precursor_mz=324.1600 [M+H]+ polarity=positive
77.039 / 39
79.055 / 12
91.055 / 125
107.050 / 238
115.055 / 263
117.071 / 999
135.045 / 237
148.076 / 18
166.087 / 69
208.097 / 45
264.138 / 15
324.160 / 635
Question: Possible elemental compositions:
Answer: C20H21NO3 (+1.8 ppm), C11H26N5O2PS (-5.4 ppm), C14H26ClNO5 (+8.6 ppm); 32 CHNOPSFCl formulas within 10 ppm
Question: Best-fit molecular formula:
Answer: C20H21NO3
Question: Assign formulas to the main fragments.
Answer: 135.045 C8H7O2+, 117.071 C9H9+, 115.055 C9H7+, 107.050 C7H7O+, 91.055 C7H7+
Question: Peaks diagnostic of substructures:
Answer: 91.055 = benzyl/tropylium; 77.039 = phenyl
Question: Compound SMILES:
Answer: CN(Cc1ccc(C(=O)O)cc1)C(=O)CC1CCc2ccccc21
Question: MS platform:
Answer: Bruker timsTOF Pro 2
Question: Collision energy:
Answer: stepped 20/40/60 eV
Question: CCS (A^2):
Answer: 179.8
